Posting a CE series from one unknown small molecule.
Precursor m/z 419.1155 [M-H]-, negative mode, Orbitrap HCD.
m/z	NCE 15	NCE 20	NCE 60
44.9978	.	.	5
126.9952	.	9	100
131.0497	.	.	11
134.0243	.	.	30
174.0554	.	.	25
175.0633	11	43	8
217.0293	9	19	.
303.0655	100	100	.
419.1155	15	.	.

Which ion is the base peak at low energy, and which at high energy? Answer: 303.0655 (C16H14ClNO3-) and 126.9952 (C6H4ClO-), respectively.
{"fragments": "303.0655 C16H14ClNO3-, 174.0554 C10H8NO2-, 134.0243 C7H4NO2-, 131.0497 C9H7O-, 126.9952 C6H4ClO-", "formula": "C24H21ClN2O3", "smiles": "CC(C)(Oc1ccc(Cl)cc1)C(=O)Nc1ccc(OCc2ccc(C#N)cc2)cc1", "name": "AMPK activator 4"}
